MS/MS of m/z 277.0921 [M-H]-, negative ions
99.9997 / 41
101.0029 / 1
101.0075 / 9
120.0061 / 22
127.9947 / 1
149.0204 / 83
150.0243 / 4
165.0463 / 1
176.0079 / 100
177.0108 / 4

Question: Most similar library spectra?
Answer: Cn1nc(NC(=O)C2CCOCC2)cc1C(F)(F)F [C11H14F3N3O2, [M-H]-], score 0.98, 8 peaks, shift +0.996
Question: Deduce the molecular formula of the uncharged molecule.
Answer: C10H13F3N4O2
Question: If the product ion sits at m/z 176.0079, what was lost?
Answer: C5H11NO
Question: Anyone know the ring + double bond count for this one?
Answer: 5
Question: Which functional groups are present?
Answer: amide, pyrazole, trifluoromethyl
Question: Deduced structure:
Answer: CC(=O)NC(C)C(=O)Nc1cc(C(F)(F)F)n(C)n1
Question: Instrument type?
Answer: Bruker timsTOF Pro 2
Question: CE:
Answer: 60 eV
Question: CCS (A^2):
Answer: 169.1
